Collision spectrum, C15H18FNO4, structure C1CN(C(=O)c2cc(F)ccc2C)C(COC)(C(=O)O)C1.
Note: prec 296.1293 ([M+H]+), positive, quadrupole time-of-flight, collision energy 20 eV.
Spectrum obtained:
**LOW (<5%)** 109.0450
**MID (5-30%)** 250.1243 296.1294
**HIGH (>30%)** 137.0404 264.1036 114.0918
